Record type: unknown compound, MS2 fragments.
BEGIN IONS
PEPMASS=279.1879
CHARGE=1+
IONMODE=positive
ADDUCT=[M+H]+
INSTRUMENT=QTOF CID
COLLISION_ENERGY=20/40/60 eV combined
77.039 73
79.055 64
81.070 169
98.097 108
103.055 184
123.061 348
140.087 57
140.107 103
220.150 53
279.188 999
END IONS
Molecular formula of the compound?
C16H23FN2O
What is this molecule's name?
N-(4-{[2-(4-fluorophenyl)ethyl]amino}cyclohexyl)acetamide
Write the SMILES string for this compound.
CC(=O)NC1CCC(NCCc2ccc(F)cc2)CC1
